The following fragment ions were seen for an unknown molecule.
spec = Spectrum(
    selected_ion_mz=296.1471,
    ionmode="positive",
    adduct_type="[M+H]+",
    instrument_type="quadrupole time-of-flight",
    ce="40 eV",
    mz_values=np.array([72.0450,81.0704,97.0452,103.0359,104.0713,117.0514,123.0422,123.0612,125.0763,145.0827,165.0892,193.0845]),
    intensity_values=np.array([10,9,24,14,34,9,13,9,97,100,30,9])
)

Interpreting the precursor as [M+H]+ gives M = 296.1471 - 1.0073, i.e. 295.1398 Da.
21 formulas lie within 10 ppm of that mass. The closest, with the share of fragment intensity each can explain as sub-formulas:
C13H20F3NO3 +1.0 ppm, 97%
C16H19F2NO2 +4.9 ppm, 88%
C11H17F4N5 -7.4 ppm, 85%
The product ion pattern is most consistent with C13H20F3NO3 (mass error +1.0 ppm, RDBE 3).
Explained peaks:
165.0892 C8H12F3+, loss of C5H9NO3
145.0827 C8H11F2+, loss of C5H10FNO3
125.0763 C8H10F+, loss of C5H11F2NO3
123.0422 C5H6F3+, loss of C8H15NO3
104.0713 C4H10NO2+, loss of C9H11F3O
103.0359 C5H5F2+, loss of C8H16FNO3
97.0452 C6H6F+, loss of C7H15F2NO3
All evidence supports C13H20F3NO3 with the connectivity O=C(CC1CCC(C(F)(F)F)CC1)NCCC(=O)OC.
